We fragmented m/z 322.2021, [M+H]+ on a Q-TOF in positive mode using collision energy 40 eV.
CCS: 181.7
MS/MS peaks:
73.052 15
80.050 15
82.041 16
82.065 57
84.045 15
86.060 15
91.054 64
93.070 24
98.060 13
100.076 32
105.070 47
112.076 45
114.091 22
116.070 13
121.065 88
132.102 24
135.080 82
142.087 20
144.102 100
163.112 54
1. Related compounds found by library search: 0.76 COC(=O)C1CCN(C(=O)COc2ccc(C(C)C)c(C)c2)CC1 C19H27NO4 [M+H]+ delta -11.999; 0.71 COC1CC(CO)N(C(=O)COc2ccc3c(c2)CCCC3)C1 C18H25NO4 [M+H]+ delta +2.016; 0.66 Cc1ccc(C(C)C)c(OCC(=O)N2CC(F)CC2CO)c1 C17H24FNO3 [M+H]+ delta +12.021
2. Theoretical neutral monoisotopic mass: 321.1940
3. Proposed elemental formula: C18H27NO4
4. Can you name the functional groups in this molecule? amide; alcohol; methoxy; benzene ring; pyrrolidine
5. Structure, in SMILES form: COC1CC(CO)N(C(=O)COc2cc(C)ccc2C(C)C)C1
